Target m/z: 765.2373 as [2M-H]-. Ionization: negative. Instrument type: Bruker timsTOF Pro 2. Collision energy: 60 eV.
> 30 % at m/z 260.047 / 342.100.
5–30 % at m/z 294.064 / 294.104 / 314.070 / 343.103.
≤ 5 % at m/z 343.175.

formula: C16H16F3N5O3
precursor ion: C32H31F6N10O6-
